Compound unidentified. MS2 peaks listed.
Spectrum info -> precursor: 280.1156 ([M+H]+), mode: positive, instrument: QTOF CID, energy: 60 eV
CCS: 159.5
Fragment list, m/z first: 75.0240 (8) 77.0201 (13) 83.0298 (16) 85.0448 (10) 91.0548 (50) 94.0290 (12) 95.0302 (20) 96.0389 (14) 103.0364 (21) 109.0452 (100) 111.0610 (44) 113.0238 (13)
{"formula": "C12H16F3NO3", "smiles": "O=C(O)C1CC1C(=O)NC(C1CCCC1)C(F)(F)F"}
